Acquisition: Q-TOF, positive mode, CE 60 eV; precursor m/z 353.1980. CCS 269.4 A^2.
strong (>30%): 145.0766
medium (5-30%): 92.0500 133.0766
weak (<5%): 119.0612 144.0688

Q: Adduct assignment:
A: [M+H]+
Q: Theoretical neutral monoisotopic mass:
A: 352.1899
Q: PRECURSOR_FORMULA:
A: C20H25N4O2+
Q: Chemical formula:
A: C20H24N4O2
Q: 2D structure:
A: Cc1ccc2ncc(CN3CC(OC)CC3COc3cccnc3)n2c1
